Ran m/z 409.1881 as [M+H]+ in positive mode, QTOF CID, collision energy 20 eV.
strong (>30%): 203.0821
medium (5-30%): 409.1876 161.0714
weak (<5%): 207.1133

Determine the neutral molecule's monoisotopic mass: 408.1798
Formula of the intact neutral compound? C22H24N4O4
Interpreted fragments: 203.0821 C11H11N2O2+; 161.0714 C9H9N2O+
Proposed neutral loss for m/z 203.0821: C11H14N2O2
Tentative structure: CN(C)C(=O)C1CN(C(=O)CCn2c(=O)n(C)c3ccccc32)c2ccccc2O1
